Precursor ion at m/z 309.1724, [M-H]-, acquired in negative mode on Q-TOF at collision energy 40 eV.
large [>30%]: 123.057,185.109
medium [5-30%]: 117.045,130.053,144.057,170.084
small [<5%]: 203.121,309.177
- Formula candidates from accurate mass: C18H22N4O (+1.0 ppm), C15H31FOS2 (-1.2 ppm), C14H27FO6 (+1.6 ppm), C10H26N6O3S (+3.1 ppm), C11H19FN10 (+6.0 ppm); 23 CHNOPSFCl formulas within 10 ppm
- Deduce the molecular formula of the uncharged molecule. C18H22N4O
- Identify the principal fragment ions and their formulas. 185.109 C12H13N2-; 123.057 C6H7N2O-; 117.045 C7H5N2-
- What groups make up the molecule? amide, benzene ring, imidazole
- Structure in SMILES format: Cn1cccc1C(=O)NC(CC(C)C)c1nc2ccccc2[nH]1
